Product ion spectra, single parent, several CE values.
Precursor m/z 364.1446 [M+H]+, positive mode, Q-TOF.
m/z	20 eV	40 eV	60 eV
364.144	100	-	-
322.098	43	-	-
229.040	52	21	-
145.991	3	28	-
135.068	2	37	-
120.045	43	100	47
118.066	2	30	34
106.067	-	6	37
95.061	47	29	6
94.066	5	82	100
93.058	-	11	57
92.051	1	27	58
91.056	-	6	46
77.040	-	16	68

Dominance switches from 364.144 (C16H22N5O3S+) to 94.066 (C6H8N+) across the collision energy range.
Formula: C16H21N5O3S
Smiles: CC(C)N(C(=O)CS(=O)(=O)Cc1nnnn1C1CC1)c1ccccc1
